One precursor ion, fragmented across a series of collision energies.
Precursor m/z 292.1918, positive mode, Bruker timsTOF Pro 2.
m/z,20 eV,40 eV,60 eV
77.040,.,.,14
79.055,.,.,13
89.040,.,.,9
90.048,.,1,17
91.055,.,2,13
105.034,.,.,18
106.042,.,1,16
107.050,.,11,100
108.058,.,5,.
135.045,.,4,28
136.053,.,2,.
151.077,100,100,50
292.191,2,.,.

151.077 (C9H11O2+) dominates at low energy and 107.050 (C7H7O+) at high energy.
Adduct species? [M+H]+
Key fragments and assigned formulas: 151.077 C9H11O2+, 135.045 C8H7O2+, 107.050 C7H7O+, 106.042 C7H6O+, 105.034 C7H5O+, 91.055 C7H7+, 90.048 C7H6+, 79.055 C6H7+
Suggest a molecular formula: C17H25NO3
Tentative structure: COc1ccc(CN2CCOC3(CCCC3)C2)cc1OC
